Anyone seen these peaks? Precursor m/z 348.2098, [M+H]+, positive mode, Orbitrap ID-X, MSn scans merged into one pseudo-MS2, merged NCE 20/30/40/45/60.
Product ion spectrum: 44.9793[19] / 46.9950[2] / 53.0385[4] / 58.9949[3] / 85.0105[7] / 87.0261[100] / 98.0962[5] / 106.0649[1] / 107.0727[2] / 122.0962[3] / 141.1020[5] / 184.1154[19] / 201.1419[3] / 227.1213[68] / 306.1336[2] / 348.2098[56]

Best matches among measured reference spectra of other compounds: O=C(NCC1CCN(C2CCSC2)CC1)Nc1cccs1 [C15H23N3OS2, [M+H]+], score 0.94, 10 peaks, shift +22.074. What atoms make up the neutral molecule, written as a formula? C19H29N3OS. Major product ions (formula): 227.1213 C11H19N2OS+; 184.1154 C10H18NS+; 87.0261 C4H7S+. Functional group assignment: tertiary amine, urea, thioether, benzene ring, piperidine. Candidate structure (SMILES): Cc1ccc(NC(=O)NCC2CCN(C3CCSC3)CC2)cc1C.
